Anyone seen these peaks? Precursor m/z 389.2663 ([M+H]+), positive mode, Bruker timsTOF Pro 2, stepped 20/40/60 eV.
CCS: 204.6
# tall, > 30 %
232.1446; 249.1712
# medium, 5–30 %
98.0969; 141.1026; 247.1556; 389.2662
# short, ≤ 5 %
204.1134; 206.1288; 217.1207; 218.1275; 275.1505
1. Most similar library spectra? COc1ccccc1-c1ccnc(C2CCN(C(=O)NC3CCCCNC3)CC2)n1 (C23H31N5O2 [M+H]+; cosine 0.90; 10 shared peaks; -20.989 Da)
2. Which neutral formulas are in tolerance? C20H32N6O2 (+0.9 ppm), C15H32F4N6O (+4.3 ppm), C19H36N2O6 (+4.3 ppm), C15H30F2N10 (-8.4 ppm), C25H32N4 (-9.5 ppm); 31 CHNOPSFCl formulas within 10 ppm
3. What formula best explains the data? C20H32N6O2
4. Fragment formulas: 249.1712 C13H21N4O+; 247.1556 C13H19N4O+; 232.1446 C13H18N3O+; 141.1026 C7H13N2O+; 98.0969 C6H12N+
5. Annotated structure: O=C(NC1CCCCNC1)N1CCC(c2nccc(N3CCOCC3)n2)CC1
